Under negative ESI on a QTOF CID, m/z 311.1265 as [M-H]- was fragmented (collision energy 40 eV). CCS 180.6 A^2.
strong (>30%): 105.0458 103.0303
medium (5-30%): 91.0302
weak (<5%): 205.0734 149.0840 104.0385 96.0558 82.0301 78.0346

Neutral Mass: 312.1335
Precursor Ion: C15H15N6O2-
Fragments: 105.0458 C6H5N2-, 104.0385 C6H4N2-, 103.0303 C6H3N2-, 91.0302 C5H3N2-, 78.0346 C5H4N-
Formula: C15H16N6O2
Rdbe: 11
Groups: amide; lactam; nitrile; pyrazole
Smiles: Cn1cc(N2CCC(NC(=O)c3cc(C#N)cn3C)C2=O)cn1
